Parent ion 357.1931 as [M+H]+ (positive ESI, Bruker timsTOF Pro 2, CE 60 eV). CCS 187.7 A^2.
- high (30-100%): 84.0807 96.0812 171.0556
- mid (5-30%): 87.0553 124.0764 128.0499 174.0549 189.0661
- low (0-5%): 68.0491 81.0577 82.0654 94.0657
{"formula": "C19H24N4O3", "smiles": "CCOC(=O)c1cnc2ccccc2c1NC1CCN(CC(N)=O)CC1"}
